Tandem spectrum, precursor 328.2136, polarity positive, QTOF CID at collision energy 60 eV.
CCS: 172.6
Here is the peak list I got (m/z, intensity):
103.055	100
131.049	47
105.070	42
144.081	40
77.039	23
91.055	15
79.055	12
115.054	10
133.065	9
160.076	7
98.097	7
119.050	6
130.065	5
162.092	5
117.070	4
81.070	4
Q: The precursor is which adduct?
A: [M+H]+
Q: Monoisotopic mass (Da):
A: 327.2059
Q: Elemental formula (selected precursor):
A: C18H26N5O+
Q: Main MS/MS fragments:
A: 144.081 C10H10N+, 131.049 C9H7O+, 115.054 C9H7+, 105.070 C8H9+, 103.055 C8H7+, 91.055 C7H7+, 79.055 C6H7+, 77.039 C6H5+
Q: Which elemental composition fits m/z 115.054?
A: C9H7+
Q: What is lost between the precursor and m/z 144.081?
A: C8H16N4O
Q: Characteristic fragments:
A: 91.055 = benzyl/tropylium; 77.039 = phenyl
Q: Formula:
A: C18H25N5O
Q: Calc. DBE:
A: 9
Q: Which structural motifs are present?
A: amide, secondary amine, benzene ring, piperidine
Q: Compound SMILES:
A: CNCCc1ccccc1C(=O)N1CCCC(Cn2cncn2)C1
